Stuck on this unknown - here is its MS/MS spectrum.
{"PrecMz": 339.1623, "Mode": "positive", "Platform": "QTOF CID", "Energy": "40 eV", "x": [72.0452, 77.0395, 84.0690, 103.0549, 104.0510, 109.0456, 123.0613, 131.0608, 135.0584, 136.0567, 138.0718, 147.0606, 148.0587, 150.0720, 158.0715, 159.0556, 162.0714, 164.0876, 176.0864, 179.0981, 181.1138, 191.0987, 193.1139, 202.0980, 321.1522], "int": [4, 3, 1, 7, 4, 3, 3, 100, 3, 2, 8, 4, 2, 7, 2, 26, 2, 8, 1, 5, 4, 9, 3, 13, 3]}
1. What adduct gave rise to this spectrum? [M+H]+
2. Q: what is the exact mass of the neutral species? 338.1543
3. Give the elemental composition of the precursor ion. C19H20FN4O+
4. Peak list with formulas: 202.0980 C11H12N3O+; 159.0556 C9H7N2O+; 131.0608 C8H7N2+
5. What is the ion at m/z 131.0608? C8H7N2+
6. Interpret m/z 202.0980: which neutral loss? C8H8FN
7. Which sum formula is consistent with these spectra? C19H19FN4O
8. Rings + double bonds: 12
9. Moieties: amide, secondary amine, benzene ring, piperazine, pyrazole, aryl fluoride
10. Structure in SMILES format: O=C(Cn1cc2ccccc2n1)N1CCNCC1c1cccc(F)c1
